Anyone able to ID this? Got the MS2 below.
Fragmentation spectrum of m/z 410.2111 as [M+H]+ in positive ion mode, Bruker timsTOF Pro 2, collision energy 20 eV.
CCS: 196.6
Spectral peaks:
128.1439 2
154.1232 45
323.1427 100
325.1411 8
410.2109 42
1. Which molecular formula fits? C20H31N3O4S
2. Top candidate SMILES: CC1CCCC(C)N(C(=O)NCc2ccccc2S(=O)(=O)N2CCOCC2)C1
